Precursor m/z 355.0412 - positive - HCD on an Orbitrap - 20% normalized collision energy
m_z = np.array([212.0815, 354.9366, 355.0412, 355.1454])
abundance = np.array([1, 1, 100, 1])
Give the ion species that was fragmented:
[M+H]+
Proposed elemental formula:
C17H11ClN4OS
